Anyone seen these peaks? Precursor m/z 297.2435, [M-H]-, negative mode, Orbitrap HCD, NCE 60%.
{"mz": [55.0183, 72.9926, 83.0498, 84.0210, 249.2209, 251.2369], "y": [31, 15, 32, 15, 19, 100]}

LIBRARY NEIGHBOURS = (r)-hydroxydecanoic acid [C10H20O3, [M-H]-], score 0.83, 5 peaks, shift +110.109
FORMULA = C18H34O3
NEUTRAL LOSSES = CH2O2 (formic acid (or H2O + CO)) to 251.2369
NAME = 2-hydroxyoleic acid
SMILES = CCCCCCCCC=CCCCCCCC(O)C(=O)O
